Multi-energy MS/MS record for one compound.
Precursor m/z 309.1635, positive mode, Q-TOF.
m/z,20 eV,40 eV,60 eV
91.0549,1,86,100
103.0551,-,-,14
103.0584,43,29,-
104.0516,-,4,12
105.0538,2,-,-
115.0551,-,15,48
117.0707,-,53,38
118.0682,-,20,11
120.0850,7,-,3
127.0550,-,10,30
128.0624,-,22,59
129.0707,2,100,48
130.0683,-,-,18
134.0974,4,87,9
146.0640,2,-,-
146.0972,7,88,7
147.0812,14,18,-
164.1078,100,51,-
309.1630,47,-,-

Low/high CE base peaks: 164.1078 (C10H14NO+) / 91.0549 (C7H7+).
Give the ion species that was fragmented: [M+H]+
State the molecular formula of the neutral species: C16H24N2O2S
Output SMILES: CCC(CSC)NC(=O)NC1CCOC1c1ccccc1
